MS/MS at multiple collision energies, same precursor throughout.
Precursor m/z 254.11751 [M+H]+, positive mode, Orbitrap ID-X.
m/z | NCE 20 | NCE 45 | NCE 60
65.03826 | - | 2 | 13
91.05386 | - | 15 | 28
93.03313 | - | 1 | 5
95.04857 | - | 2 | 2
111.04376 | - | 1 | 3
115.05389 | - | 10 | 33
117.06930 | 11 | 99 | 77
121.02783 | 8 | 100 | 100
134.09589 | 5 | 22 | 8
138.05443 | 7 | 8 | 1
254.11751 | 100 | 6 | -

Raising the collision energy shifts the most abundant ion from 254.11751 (C16H16NO2+) to 121.02783 (C7H5O2+).
FRAGMENTS	134.09589 C9H12N+; 121.02783 C7H5O2+; 117.06930 C9H9+; 115.05389 C9H7+; 91.05386 C7H7+; 65.03826 C5H5+
FORMULA	C16H15NO2
SMILES	C1OC(c2ccccc2O)=NC1Cc1ccccc1
